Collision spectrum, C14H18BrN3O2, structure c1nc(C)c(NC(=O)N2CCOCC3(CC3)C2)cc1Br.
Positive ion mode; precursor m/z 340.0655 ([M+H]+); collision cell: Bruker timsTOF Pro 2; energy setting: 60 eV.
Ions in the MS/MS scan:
strong, 30-100% at m/z 212.9663, 134.0481.
medium, 5-30% at m/z 184.9716, 105.0451, 106.0527, 79.0420, 133.0402, 143.9458.
weak, 0-5% at m/z 80.0505, 78.0349, 168.9389, 90.0348.
Collision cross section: 173.3
